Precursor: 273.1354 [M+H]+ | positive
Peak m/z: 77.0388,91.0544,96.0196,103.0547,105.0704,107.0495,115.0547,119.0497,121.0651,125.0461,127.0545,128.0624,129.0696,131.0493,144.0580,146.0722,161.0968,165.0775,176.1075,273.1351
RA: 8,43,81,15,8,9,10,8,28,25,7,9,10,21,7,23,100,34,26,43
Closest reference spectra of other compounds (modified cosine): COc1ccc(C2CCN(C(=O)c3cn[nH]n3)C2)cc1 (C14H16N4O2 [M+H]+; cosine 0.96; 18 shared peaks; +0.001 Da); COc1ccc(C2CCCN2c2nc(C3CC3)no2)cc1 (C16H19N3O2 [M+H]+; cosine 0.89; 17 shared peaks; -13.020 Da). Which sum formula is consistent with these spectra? C14H16N4O2. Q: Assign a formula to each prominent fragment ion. 161.0968 C11H13O+, 96.0196 C3H2N3O+, 91.0544 C7H7+. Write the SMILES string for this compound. COc1ccccc1C1CCN(C(=O)c2c[nH]nn2)C1. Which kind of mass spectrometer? Bruker timsTOF Pro 2. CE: stepped 20/40/60 eV. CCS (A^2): 163.7.
